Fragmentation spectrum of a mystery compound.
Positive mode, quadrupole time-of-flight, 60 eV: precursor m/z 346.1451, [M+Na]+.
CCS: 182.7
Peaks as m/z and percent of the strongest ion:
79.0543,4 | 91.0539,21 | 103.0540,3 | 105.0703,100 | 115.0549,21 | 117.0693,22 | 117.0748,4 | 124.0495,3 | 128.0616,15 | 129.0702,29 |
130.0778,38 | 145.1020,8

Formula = C17H25NO3S
Smiles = Cc1ccccc1C(NS(=O)(=O)CC1CCOCC1)C1CC1
